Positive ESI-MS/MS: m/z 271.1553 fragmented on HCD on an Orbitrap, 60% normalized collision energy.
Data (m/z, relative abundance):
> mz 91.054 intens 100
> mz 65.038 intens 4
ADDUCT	[M+H]+
NEUTRAL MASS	270.1481
PRECURSOR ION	C15H19N4O+
FRAGMENTS	91.054 C7H7+, 65.038 C5H5+
DIAGNOSTIC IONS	91.054 = benzyl/tropylium
FORMULA	C15H18N4O
RDBE	9
GROUPS	amide, benzene ring
SMILES	CC1(C)CC1C(=O)Nc1ncn(Cc2ccccc2)n1
